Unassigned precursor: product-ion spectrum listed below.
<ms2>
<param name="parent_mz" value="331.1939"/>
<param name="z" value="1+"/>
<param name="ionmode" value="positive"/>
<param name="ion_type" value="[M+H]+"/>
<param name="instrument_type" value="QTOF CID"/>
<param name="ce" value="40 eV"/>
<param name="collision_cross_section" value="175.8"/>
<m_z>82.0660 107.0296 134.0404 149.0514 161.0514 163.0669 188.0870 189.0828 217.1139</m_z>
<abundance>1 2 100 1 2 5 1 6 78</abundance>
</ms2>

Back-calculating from [M+H]+, 331.1939 - 1.0073 yields a neutral mass of 330.1866 Da.
28 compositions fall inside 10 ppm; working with C18H23FN4O (+3.1 ppm; RDBE 9).
The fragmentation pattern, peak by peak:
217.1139 C13H14FN2+, loss of C5H10N2O
189.0828 C11H10FN2+, loss of C7H14N2O
163.0669 C9H8FN2+, loss of C9H16N2O
134.0404 C8H5FN+, loss of C10H19N3O
Substructure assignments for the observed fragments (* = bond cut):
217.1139 *C1CCN(Cc2ccc(C#N)cc2F)CC1
134.0404 *Cc1ccc(C#N)cc1F
The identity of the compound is N#Cc1ccc(CN2CCC(N3CCCC3C(N)=O)CC2)c(F)c1, formula C18H23FN4O.
